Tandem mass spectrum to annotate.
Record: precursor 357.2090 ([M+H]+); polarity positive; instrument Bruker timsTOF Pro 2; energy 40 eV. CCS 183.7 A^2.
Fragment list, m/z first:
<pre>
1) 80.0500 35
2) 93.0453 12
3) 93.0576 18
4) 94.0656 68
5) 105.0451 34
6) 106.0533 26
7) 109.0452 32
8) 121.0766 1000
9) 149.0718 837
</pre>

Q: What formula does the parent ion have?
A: C20H26FN4O+
Q: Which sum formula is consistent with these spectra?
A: C20H25FN4O
Q: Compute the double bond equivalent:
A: 10
Q: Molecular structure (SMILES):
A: Cn1ncc(C(=O)N2CCCN(Cc3ccc(F)cc3)CC2)c1C1CC1
